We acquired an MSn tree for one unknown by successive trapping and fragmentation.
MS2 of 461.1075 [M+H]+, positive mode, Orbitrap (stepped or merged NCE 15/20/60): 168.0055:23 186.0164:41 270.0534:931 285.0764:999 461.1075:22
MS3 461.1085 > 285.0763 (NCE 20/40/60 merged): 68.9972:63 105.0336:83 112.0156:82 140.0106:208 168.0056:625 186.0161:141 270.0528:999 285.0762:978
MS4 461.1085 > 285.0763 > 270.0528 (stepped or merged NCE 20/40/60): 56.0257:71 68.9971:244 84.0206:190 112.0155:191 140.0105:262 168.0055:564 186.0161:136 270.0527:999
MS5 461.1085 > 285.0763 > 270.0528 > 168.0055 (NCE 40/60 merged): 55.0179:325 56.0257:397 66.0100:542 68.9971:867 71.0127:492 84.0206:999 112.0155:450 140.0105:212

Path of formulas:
C22H21O11+ -(C6H8O6)-> C16H13O5+ -(CH3)-> C15H10O5+
- Formula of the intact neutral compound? C22H20O11
- Pathway, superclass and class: Shikimates and Phenylpropanoids; Flavonoids
- Which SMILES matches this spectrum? OC1C(Oc2cc3oc(-c4ccccc4)cc(=O)c3c(O)c2OC)OC(C(=O)O)C(O)C1O
- What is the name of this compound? oroxylin A glucuronide
